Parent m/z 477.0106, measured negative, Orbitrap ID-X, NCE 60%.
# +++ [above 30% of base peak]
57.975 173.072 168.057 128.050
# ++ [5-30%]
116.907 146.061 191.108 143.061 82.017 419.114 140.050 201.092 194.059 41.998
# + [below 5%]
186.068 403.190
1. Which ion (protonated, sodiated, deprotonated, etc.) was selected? [M-H]-
2. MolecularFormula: C21H17Cl3N4OS
3. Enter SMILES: O=C(C=Cc1ccccc1)NC(NC(=S)Nc1cccc2cccnc12)C(Cl)(Cl)Cl
4. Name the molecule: salubrinal
